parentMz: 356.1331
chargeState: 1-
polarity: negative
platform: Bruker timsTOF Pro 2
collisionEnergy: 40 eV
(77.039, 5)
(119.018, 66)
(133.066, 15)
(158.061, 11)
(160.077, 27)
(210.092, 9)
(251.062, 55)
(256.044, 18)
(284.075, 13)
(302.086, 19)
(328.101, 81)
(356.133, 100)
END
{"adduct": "[M-H]-", "neutral_mass": "357.1399", "precursor_ion": "C20H22NO3S-", "fragments": "328.101 C18H18NO3S-, 302.086 C16H16NO3S-, 251.062 C12H13NO3S-, 160.077 C10H10NO-, 119.018 C4H7O2S-", "neutral_losses": "C2H4 (ethylene) to 328.101", "formula": "C20H23NO3S", "smiles": "CC1(S(=O)(=O)NC(c2ccccc2)c2ccc3c(c2)CCCO3)CC1"}
